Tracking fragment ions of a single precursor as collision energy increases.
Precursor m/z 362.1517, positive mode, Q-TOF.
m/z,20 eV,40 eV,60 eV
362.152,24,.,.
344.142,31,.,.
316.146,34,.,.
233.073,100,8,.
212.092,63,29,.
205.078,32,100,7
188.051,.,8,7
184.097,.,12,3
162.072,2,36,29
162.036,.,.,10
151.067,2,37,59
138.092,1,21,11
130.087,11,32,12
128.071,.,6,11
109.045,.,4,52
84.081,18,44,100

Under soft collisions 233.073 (C12H10FN2O2+) leads; under hard collisions 84.081 (C5H10N+) leads.
ADDUCT	[M+H]+
FRAGMENTS	344.142 C18H19FN3O3+; 316.146 C17H19FN3O2+; 233.073 C12H10FN2O2+; 205.078 C11H10FN2O+; 184.097 C9H14NO3+; 151.067 C8H8FN2+; 138.092 C8H12NO+; 130.087 C6H12NO2+
FORMULA	C18H20FN3O4
SMILES	Cc1ccc(-c2noc(CCC(=O)N3CCCCC3C(=O)O)n2)cc1F
